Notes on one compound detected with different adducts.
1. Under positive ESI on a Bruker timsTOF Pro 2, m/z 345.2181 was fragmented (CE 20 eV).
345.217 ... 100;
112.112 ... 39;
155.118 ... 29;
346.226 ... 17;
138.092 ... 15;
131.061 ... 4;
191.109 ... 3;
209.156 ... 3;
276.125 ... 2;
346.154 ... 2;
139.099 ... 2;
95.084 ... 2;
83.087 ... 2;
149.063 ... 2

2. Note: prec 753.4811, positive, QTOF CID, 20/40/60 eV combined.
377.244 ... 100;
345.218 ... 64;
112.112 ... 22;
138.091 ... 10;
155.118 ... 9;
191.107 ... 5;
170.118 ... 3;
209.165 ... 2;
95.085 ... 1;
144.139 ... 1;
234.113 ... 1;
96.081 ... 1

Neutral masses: 376.2370 from 345.2181 as [M+H-CH3OH]+, 376.2369 from 753.4811 as [2M+H]+.
Formula: C21H32N2O4
Which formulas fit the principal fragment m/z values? from the [2M+H]+ precursor, 377.244 C21H33N2O4+; 345.218 C20H29N2O3+; 155.118 C8H15N2O+; 138.091 C8H12NO+; 112.112 C7H14N+
What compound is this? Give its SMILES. COC1(C)CCCN(C(=O)NCC(C)(C)c2ccc3c(c2)OCCO3)CC1
